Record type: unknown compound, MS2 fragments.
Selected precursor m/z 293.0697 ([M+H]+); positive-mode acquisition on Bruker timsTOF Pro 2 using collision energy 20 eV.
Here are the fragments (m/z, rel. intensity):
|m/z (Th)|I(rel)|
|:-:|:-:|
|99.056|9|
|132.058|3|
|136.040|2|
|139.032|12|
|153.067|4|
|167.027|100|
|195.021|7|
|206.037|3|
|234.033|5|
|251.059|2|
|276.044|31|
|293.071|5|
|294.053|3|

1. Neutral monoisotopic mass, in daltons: 292.0615
2. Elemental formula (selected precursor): C14H14ClN2O3+
3. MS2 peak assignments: 276.044 C14H11ClNO3+, 167.027 C9H8ClO+, 139.032 C8H8Cl+
4. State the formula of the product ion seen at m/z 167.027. C9H8ClO+
5. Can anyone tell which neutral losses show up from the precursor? H3N (ammonia) to 276.044
6. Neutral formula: C14H13ClN2O3
7. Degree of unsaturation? 9
8. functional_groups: amide, benzene ring, aryl chloride
9. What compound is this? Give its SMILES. Cc1oncc1NC(=O)C1COc2ccc(Cl)cc2C1
10. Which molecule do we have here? 6-chloro-N-(5-methyl-1,2-oxazol-4-yl)-3,4-dihydro-2H-1-benzopyran-3-carboxamide
